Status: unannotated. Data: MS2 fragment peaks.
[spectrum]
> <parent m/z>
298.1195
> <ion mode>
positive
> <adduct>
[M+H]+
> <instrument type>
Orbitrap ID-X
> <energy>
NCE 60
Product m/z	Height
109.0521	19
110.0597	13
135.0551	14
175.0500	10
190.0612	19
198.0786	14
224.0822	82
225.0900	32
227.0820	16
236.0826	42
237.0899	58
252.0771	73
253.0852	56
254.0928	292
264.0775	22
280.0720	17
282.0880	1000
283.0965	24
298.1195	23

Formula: C16H15N3O3
Smiles: COc1cc2ncnc(Nc3ccc(O)cc3)c2cc1OC
Name: JANEX-1
